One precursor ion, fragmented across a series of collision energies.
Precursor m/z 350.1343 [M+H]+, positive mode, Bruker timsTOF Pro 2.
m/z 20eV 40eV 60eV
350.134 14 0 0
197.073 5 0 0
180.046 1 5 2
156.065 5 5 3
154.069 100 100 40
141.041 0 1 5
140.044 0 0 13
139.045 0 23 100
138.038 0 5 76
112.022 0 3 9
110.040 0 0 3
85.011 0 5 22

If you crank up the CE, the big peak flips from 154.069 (C8H12NS+) to 139.045 (C7H9NS+).
fragments	154.069 C8H12NS+, 139.045 C7H9NS+, 138.038 C7H8NS+
formula	C17H20FN3O2S
smiles	CC(=O)Nc1ccc(F)c(C(=O)NC(C)c2csc(C(C)C)n2)c1
name	5-acetamido-2-fluoro-N-{1-[2-(propan-2-yl)-1,3-thiazol-4-yl]ethyl}benzamide
